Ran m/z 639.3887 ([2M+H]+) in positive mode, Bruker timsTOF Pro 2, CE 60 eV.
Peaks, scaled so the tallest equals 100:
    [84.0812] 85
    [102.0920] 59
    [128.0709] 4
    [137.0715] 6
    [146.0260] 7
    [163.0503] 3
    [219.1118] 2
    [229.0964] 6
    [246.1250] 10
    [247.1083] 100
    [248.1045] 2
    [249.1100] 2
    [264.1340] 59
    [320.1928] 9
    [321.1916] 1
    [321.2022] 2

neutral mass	319.1896
formula	C17H25N3O3
fragments	264.1340 C13H18N3O3+, 247.1083 C13H15N2O3+, 84.0812 C5H10N+
smiles	CC(C)(C)NC(=O)c1cccc(NC(=O)N2CCCC(O)C2)c1
